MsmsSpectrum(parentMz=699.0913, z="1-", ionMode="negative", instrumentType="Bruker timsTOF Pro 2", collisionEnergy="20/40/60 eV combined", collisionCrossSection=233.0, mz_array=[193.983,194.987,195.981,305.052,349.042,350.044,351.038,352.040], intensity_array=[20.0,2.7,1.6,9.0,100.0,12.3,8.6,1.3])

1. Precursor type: [2M-H]-
2. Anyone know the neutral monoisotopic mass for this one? 350.0492
3. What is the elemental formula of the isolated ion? C32H29Cl2N4O6S2-
4. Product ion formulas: 193.983 C9H5ClNS-
5. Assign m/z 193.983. C9H5ClNS-
6. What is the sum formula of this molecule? C16H15ClN2O3S
7. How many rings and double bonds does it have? 10
8. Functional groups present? carboxylic acid; amide; benzene ring; pyrrolidine; thiazole; aryl chloride
9. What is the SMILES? CC1(C(=O)O)CCN(C(=O)c2csc(-c3ccccc3Cl)n2)C1
10. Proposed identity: 1-[2-(2-chlorophenyl)-1,3-thiazole-4-carbonyl]-3-methylpyrrolidine-3-carboxylic acid
